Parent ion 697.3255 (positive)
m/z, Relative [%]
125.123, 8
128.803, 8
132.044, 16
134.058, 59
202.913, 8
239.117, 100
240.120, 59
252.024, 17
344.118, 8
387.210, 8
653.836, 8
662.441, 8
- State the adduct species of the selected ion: [2M+H]+
- What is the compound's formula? C20H20N4O2
- Peak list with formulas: 239.117 C15H15N2O+, 134.058 C8H8NO+, 132.044 C8H6NO+
- What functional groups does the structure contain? amide; aniline nitrogen; benzene ring
- Structure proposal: CN(C(=O)c1cccc(NCc2noc(C3CC3)n2)c1)c1ccccc1
- Name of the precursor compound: 3-{[(5-cyclopropyl-1,2,4-oxadiazol-3-yl)methyl]amino}-N-methyl-N-phenylbenzamide
- MS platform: Bruker timsTOF Pro 2
- Energy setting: 60 eV
- Collision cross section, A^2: 248.0
